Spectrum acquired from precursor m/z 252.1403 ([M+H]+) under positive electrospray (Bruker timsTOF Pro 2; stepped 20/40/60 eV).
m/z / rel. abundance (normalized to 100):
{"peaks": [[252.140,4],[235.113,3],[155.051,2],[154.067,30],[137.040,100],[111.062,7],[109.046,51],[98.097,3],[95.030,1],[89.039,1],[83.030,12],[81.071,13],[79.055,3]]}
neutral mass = 251.1322
formula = C14H18FNO2
diagnostic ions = 109.046 = fluorobenzyl
groups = amide, alcohol, benzene ring, aryl fluoride
smiles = Cc1cc(F)ccc1C(=O)NC1(CO)CCCC1
